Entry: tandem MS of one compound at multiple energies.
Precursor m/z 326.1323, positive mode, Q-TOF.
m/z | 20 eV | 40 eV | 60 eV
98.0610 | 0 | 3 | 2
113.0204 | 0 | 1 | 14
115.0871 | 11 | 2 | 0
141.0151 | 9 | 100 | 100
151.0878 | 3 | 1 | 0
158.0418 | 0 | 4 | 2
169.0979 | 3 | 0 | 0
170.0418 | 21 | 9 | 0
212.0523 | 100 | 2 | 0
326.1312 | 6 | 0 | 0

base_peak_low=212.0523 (C10H8F2NO2+); base_peak_high=141.0151 (C7H3F2O+)
Give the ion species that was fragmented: [M+H]+. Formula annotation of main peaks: 212.0523 C10H8F2NO2+; 170.0418 C8H6F2NO+; 141.0151 C7H3F2O+; 115.0871 C5H11N2O+; 113.0204 C6H3F2+. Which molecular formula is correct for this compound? C15H17F2N3O3. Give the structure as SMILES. CN1CCC(NC(=O)CCNC(=O)c2ccc(F)cc2F)C1=O.
